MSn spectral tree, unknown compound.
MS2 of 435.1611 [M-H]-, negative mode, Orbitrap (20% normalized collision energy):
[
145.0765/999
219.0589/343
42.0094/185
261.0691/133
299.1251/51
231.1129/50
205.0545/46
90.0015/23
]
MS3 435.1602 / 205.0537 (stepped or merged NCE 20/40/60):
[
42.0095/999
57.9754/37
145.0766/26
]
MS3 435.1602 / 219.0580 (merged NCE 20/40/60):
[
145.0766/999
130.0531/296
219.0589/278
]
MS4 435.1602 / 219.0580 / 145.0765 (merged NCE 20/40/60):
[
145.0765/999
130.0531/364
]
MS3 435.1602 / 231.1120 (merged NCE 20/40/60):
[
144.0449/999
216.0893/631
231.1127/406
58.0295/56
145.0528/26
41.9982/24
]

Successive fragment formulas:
C22H23N6O2S-, minus C13H14NO2 gives C9H9N5S-, minus N3S gives C9H9N2-
- Candidate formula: C22H24N6O2S
- In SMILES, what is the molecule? O=C(CSc1nnnn1-c1ccccc1CC)NCCc1c[nH]c2cc(OC)ccc12
